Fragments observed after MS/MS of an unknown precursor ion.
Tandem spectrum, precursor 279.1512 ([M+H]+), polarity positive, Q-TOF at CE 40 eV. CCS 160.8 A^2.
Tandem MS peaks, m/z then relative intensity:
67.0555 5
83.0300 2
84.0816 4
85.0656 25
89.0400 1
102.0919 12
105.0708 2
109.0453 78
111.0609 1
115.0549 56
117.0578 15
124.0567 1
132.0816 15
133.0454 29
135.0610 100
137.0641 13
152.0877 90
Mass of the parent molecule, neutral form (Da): 278.1431. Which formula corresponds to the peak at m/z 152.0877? C9H11FN+. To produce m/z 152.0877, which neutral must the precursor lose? C6H9NO2. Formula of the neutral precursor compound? C15H19FN2O2. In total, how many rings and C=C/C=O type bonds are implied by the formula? 7. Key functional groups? urea; benzene ring; aryl fluoride. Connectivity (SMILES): C1(NC(=O)NC2CC2c2ccccc2F)CCCOC1.
